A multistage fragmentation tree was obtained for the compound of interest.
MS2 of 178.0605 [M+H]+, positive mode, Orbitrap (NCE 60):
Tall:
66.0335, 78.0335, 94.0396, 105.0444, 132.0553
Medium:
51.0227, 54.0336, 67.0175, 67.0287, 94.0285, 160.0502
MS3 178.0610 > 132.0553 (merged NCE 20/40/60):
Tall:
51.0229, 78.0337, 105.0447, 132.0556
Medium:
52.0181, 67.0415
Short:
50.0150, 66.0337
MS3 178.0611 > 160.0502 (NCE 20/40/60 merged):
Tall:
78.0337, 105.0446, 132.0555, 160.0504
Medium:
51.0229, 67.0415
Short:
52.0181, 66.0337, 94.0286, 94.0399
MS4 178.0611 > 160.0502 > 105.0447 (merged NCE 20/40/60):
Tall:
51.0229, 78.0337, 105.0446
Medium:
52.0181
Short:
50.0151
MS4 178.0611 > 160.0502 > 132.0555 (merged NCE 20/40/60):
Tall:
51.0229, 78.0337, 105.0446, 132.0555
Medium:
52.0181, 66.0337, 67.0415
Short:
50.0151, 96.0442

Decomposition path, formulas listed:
C8H8N3O2+ -(CH2O2)-> C7H6N3+
C8H8N3O2+ -(H2O)-> C8H6N3O+ -(C2HNO)-> C6H5N2+
C8H8N3O2+ -(H2O)-> C8H6N3O+ -(CO)-> C7H6N3+
Which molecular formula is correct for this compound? C8H7N3O2. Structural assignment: Cc1c(C(=O)O)cnc2ccnn12.
